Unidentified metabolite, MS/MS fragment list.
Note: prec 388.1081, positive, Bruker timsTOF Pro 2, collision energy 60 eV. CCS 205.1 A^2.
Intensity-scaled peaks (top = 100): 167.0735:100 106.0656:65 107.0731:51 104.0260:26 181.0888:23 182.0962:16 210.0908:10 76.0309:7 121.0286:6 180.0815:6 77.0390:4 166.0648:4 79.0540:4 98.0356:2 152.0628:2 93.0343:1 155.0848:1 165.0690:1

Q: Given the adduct [M+H]+, what is the neutral mass? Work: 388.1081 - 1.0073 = 387.1008 Da.
Accurate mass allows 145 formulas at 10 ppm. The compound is C17H17N5O4S (+1.8 ppm, 12 rings plus double bonds).
Identify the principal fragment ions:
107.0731 C7H9N+, loss of C10H9N4O4S
106.0656 C7H8N+, loss of C10H10N4O4S
79.0540 C6H7+, loss of C11H11N5O4S
77.0390 C6H5+, loss of C11H13N5O4S; phenyl
76.0309 C6H4+, loss of C11H14N5O4S
Substructure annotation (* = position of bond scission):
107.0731 *Nc1ccc(C)cc1
106.0656 *Nc1ccc(C)cc1
So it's Cc1ccc(NS(=O)(=O)c2ccc(C(=O)NCc3n[nH]c(=O)[nH]3)cc2)cc1, which fits C17H17N5O4S.
